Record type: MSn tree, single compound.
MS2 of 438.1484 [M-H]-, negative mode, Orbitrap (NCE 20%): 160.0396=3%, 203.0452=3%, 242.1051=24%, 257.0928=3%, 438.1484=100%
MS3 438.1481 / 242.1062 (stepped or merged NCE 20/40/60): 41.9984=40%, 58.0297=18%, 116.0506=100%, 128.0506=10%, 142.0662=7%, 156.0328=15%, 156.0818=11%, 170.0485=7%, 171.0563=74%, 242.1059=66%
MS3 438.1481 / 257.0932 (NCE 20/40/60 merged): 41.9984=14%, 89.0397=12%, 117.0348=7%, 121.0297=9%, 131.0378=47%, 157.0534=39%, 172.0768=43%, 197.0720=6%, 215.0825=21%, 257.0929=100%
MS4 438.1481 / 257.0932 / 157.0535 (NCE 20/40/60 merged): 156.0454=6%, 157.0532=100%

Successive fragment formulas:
C23H24N3O4S-, minus C9H10NO2S gives C14H14N2O2-
1. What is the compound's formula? C23H25N3O4S
2. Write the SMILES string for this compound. CCc1noc(NC(C)=O)c1-c1ccc(C)c(S(=O)(=O)N2CCCc3ccccc32)c1
3. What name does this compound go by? N-{3-ETHYL-4-[4-METHYL-3-(1,2,3,4-TETRAHYDROQUINOLINE-1-SULFONYL)PHENYL]-1,2-OXAZOL-5-YL}ACETAMIDE
